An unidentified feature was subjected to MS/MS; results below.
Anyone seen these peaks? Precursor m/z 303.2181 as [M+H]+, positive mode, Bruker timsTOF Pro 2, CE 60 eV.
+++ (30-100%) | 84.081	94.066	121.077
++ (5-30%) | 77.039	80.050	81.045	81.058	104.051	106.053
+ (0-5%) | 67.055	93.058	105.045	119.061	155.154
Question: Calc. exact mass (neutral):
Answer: 302.2107
Question: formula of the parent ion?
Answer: C17H27N4O+
Question: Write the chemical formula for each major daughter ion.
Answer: 121.077 C7H9N2+; 104.051 C7H6N+; 94.066 C6H8N+; 84.081 C5H10N+; 81.058 C5H7N+; 81.045 C4H5N2+; 80.050 C5H6N+; 77.039 C6H5+
Question: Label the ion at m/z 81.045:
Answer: C4H5N2+
Question: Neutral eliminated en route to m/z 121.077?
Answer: C10H18N2O
Question: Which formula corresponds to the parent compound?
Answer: C17H26N4O
Question: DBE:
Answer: 7
Question: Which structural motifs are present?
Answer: amide, tertiary amine, pyrrolidine, pyrazole
Question: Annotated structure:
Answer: O=C(C1CCc2cn[nH]c2C1)N1CCC(CN2CCCC2)C1
